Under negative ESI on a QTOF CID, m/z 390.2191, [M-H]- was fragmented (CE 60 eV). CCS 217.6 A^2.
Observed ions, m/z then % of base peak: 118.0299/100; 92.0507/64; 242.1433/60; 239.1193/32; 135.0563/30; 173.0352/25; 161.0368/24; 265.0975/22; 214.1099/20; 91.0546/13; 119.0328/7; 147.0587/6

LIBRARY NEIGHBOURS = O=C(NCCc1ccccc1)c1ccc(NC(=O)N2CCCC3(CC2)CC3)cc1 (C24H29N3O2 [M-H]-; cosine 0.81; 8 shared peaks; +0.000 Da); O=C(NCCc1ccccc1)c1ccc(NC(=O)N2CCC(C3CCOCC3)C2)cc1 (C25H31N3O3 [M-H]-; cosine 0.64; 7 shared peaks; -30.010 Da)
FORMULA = C24H29N3O2
FRAGMENTS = 242.1433 C15H18N2O-, 239.1193 C15H15N2O-, 135.0563 C7H7N2O-, 118.0299 C7H4NO-, 92.0507 C6H6N-
GROUPS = amide; urea; benzene ring; pyrrolidine
SMILES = O=C(NCCc1ccccc1)c1ccc(NC(=O)N2CCC(C3CCC3)C2)cc1
NAME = 3-cyclobutyl-N-{4-[(2-phenylethyl)carbamoyl]phenyl}pyrrolidine-1-carboxamide
